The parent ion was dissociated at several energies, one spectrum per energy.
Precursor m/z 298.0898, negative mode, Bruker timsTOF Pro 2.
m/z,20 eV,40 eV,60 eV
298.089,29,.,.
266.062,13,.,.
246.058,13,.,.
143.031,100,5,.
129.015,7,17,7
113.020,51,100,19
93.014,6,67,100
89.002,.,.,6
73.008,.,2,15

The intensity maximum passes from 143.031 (C7H5F2O-) at low energy to 93.014 (C6H2F-) at high energy.
Q: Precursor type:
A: [M-H]-
Q: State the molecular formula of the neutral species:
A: C14H15F2NO4
Q: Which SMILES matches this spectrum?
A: COc1c(F)ccc(F)c1C(=O)N1CCCC1CC(=O)O
Q: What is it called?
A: 2-[1-(3,6-difluoro-2-methoxybenzoyl)pyrrolidin-2-yl]acetic acid
